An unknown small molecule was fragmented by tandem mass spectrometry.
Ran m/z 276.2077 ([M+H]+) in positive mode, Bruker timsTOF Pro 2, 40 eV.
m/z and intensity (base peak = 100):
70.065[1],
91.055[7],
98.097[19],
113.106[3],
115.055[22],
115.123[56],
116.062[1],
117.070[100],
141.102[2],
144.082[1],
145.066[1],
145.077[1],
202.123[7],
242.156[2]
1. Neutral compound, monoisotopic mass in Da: 275.1998
2. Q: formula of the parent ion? C16H26N3O+
3. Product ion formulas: 202.123 C13H16NO+; 117.070 C9H9+; 115.123 C6H15N2+; 115.055 C9H7+; 98.097 C6H12N+; 91.055 C7H7+
4. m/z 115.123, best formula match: C6H15N2+
5. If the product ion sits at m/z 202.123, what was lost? C3H10N2
6. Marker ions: 91.055 = benzyl/tropylium
7. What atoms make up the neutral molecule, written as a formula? C16H25N3O
8. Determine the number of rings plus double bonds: 6
9. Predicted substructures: amide, primary amine, secondary amine, benzene ring, piperazine
10. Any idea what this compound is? 4-amino-1-(3,5-dimethylpiperazin-1-yl)-4-phenylbutan-1-one
11. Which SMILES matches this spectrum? CC1CN(C(=O)CCC(N)c2ccccc2)CC(C)N1
